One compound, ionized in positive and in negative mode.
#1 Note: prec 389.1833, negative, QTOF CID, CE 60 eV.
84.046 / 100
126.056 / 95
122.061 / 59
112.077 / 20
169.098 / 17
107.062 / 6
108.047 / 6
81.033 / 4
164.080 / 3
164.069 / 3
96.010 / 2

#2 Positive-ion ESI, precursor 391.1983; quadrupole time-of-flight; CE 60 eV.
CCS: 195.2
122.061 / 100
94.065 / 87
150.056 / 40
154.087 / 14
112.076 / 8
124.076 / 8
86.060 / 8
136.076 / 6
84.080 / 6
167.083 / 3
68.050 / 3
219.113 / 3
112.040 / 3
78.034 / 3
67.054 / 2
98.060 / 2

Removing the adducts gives 390.1906 from 389.1833 as [M-H]-, 390.1910 from 391.1983 as [M+H]+.
Chemical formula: C19H26N4O5. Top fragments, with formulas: from the [M+H]+ precursor, 154.087 C8H12NO2+, 150.056 C8H8NO2+, 122.061 C7H8NO+, 112.076 C6H10NO+, 94.065 C6H8N+. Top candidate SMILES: Cc1nc(C2CC2)oc1C(=O)NCC1(O)CN(C(=O)C2CCC(=O)N(C)C2)C1.
